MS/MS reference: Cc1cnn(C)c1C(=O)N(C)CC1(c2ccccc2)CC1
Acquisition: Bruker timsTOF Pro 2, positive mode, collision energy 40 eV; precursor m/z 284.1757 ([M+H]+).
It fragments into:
91.055 / 67 C7H7+; 97.077 / 100 C5H9N2+; 103.055 / 86 C8H7+; 116.063 / 16 C9H8+; 123.056 / 23 C6H7N2O+; 129.071 / 20 C10H9+; 131.086 / 50 C10H11+; 154.098 / 28 C7H12N3O+
